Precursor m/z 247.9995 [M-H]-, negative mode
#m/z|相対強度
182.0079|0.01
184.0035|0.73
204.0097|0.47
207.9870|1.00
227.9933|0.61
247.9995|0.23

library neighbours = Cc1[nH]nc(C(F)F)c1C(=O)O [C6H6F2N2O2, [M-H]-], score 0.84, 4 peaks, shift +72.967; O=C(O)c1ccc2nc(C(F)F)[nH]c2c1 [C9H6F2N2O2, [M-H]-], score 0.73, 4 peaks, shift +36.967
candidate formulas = C9H6F3NO2S (-1.4 ppm), C6H13ClFNO2S2 (+3.0 ppm), C5H13FNO3PS2 (+3.7 ppm); 10 CHNOPSFCl formulas within 5 ppm
formula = C9H6F3NO2S
precursor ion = C9H5F3NO2S-
fragments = 227.9933 C9H4F2NO2S-; 207.9870 C9H3FNO2S-; 204.0097 C8H5F3NS-; 184.0035 C8H4F2NS-
groups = carboxylic acid; thiophene; trifluoromethyl
smiles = O=C(O)c1cc2sccc2n1CC(F)(F)F
instrument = Orbitrap ID-X
collision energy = NCE 15
